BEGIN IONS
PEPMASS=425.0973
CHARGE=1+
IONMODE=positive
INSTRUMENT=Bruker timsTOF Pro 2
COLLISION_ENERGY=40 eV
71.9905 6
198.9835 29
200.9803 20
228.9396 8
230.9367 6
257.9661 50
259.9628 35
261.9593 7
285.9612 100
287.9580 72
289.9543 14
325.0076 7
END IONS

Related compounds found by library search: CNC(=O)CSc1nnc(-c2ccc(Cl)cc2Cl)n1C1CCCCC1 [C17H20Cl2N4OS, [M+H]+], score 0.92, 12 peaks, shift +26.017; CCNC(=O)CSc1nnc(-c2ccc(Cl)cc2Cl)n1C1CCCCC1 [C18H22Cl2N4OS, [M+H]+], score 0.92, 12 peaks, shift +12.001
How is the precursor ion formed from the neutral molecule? [M+H]+
Formulas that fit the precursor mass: C19H22Cl2N4OS (+2.1 ppm), C13H24Cl2F2N4O3S (-3.3 ppm), C19H19Cl2FN4O2 (+7.3 ppm); 276 CHNOPSFCl formulas within 10 ppm
Q: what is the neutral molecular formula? C19H22Cl2N4OS
Give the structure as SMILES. O=C(CSc1nnc(-c2ccc(Cl)cc2Cl)n1C1CCCCC1)NC1CC1
What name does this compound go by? 2-{[4-cyclohexyl-5-(2,4-dichlorophenyl)-4H-1,2,4-triazol-3-yl]sulfanyl}-N-cyclopropylacetamide
